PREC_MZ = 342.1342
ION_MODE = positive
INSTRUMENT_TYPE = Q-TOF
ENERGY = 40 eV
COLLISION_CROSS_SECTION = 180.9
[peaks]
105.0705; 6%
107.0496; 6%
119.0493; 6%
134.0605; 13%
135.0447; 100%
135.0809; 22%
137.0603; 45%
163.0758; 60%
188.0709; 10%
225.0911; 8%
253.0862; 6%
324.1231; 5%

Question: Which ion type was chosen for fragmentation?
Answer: [M+H]+
Question: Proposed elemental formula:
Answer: C19H19NO5
Question: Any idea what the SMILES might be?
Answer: COc1ccc2c(c1)OCC(C(=O)NCc1cccc(C(=O)O)c1)C2
